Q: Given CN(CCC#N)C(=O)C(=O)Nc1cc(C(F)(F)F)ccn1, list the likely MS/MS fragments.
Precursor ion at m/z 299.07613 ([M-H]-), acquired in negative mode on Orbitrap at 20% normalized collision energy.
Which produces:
mz,intensity
41.99803,4
136.03979,3
137.03494,35
161.03250,63
162.02771,8
175.04807,39
246.04866,100
299.07540,11
